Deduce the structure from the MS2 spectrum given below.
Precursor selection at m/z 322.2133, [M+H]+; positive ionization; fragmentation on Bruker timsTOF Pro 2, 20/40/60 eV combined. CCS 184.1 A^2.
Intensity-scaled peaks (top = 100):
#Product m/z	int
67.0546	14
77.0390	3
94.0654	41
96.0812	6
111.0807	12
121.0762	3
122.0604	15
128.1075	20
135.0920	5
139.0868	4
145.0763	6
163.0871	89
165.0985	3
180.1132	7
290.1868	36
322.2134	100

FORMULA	C17H27N3O3
SMILES	COC1(C(C)NC(=O)c2cnc(C)nc2C(C)C)CCOCC1
